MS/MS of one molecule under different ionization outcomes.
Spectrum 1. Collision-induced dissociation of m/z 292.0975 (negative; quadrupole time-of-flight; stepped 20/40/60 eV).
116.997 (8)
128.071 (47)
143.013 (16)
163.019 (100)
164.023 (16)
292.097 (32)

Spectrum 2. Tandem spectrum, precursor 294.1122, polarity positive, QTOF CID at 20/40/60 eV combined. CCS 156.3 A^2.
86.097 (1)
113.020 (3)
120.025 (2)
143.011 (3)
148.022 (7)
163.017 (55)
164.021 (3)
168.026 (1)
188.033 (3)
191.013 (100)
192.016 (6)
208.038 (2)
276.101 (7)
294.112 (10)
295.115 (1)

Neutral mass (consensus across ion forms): 293.1048 from 292.0975 as [M-H]-, 293.1049 from 294.1122 as [M+H]+
What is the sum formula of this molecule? C13H15F4NO2. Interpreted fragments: from the [M-H]- precursor, 128.071 C6H10NO2-. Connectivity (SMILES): CC(C)C(CO)NC(=O)c1ccc(F)cc1C(F)(F)F.
